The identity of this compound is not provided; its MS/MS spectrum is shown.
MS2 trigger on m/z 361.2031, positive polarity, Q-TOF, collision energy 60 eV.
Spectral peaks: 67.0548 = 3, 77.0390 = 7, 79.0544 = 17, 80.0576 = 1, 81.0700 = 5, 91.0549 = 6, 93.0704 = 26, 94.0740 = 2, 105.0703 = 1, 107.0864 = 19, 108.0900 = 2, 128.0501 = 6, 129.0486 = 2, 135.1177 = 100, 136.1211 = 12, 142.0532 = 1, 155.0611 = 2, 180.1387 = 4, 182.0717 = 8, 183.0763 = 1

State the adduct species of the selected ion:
[M+H]+
MolecularFormula:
C22H24N4O
Annotated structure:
N#Cc1cccc(-c2c[nH]c(CNC(=O)C34CC5CC(CC(C5)C3)C4)n2)c1
